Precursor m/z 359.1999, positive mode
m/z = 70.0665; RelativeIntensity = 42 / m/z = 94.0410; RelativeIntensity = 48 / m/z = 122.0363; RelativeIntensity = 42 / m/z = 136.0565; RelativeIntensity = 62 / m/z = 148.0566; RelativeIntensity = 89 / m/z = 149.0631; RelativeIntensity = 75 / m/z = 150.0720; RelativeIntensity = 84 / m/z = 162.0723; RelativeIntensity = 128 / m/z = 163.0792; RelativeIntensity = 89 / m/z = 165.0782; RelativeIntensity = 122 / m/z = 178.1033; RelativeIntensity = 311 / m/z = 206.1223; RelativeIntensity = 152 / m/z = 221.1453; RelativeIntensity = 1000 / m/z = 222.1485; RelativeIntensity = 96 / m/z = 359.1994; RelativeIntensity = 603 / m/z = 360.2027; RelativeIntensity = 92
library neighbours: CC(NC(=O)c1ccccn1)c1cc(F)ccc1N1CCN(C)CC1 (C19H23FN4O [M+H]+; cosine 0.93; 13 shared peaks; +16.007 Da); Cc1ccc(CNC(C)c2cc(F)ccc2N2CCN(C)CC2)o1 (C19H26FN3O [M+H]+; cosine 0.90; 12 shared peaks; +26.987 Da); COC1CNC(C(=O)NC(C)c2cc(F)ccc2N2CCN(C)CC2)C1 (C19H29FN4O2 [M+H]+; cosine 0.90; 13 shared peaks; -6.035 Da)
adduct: [M+H]+
formula: C18H23FN6O
smiles: CC(NC(=O)c1nccnc1N)c1cc(F)ccc1N1CCN(C)CC1
instrument: Bruker timsTOF Pro 2
collision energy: stepped 20/40/60 eV
ccs: 182.8
